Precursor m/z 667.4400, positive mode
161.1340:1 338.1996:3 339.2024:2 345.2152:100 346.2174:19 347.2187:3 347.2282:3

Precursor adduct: [2M+Na]+. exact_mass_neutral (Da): 322.2256. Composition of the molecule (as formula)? C18H30N2O3. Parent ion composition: C36H60N4NaO6+. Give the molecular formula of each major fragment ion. 345.2152 C18H30N2NaO3+. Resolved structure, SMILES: CC(CCC1CCCO1)NC(=O)C1CCCN(C(=O)C2CC2)C1. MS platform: Bruker timsTOF Pro 2. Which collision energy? 40 eV. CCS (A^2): 259.9.
